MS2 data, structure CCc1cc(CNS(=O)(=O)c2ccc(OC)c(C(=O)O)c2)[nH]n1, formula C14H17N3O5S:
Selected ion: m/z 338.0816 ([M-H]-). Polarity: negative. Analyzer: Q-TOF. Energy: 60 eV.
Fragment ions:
m/z	intensité
107.039	100
170.999	26
186.023	7
79.981	2
CCS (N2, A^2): 167.2
